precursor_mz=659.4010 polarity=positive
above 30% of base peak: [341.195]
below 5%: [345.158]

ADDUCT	[2M+Na]+
FORMULA	C17H26N4O2
PRECURSOR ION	C34H52N8NaO4+
INSTRUMENT	Bruker timsTOF Pro 2
COLLISION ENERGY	20/40/60 eV combined
CCS	257.4
